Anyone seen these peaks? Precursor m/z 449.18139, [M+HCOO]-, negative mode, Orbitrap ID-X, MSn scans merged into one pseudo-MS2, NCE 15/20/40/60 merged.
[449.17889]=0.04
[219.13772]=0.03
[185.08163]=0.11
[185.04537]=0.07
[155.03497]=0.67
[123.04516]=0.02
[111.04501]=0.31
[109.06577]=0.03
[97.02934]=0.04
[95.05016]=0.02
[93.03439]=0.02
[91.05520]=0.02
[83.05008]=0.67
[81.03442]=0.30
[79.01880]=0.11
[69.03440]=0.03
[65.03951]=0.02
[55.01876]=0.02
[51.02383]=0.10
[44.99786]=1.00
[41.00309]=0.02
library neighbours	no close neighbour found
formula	C22H28O7
precursor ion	C23H29O9-
fragments	155.03497 C7H7O4-, 83.05008 C5H7O-, 44.99786 CHO2-
class	Organoheterocyclic compounds / Naphthofurans
groups	ester; lactone; alcohol; methoxy
smiles	COC(=O)C=CC=CC(=O)OC1C=C2COC(=O)C2(O)C2(C)CCCC(C)(C)C12
